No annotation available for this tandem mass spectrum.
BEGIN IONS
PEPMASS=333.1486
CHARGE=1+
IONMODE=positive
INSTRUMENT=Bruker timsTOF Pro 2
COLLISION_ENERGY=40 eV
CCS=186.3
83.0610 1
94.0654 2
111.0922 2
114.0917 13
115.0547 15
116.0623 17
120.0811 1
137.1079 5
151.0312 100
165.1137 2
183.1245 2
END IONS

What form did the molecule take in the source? [M+H]+. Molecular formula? C17H21ClN4O. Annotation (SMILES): Clc1ccc2c(c1)CCC2n1cc(CN2CCC(O)CC2)nn1.
